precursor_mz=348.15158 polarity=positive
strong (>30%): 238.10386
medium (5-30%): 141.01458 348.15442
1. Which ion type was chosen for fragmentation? [M+H]+
2. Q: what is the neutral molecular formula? C18H19F2N3O2
3. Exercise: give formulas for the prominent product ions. 238.10386 C13H14F2NO+; 141.01458 C7H3F2O+
4. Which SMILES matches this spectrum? Cc1ccc(OCC2CCN(C(=O)c3ccc(F)cc3F)CC2)nn1
5. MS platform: Orbitrap ID-X
6. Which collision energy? NCE 15
